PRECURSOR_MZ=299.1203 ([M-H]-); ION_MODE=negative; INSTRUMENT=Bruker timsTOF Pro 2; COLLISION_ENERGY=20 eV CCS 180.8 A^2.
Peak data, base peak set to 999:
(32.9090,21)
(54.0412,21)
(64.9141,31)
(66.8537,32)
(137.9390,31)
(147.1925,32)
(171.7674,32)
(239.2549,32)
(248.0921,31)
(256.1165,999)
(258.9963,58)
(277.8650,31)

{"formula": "C17H17FN2O2", "fragments": "256.1165 C16H15FNO-", "smiles": "Cc1cc(C(=O)NC(C)(C(N)=O)c2ccccc2)ccc1F"}
